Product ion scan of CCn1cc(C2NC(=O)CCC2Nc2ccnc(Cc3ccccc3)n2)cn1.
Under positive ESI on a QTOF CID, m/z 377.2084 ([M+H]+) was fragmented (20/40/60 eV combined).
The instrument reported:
- large [>30%]: 186.1033; 377.2094
- medium [5-30%]: 91.0550; 109.0769; 138.1037; 192.1138; 279.1605; 318.1713; 332.1868; 360.1820
- small [<5%]: 81.0452; 164.1187
CCS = 199.3
